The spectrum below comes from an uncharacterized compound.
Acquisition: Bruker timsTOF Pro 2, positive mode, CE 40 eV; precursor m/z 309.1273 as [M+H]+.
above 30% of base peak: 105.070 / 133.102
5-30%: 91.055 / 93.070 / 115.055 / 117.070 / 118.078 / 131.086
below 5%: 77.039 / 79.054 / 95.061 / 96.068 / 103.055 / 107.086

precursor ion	C15H21N2O3S+
diagnostic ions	77.039 = phenyl
formula	C15H20N2O3S
rdbe	7
groups	aniline nitrogen, sulfonamide, benzene ring
name	N-(3,5-dimethyl-1,2-oxazol-4-yl)-2,3,5,6-tetramethylbenzene-1-sulfonamide
smiles	Cc1cc(C)c(C)c(S(=O)(=O)Nc2c(C)noc2C)c1C
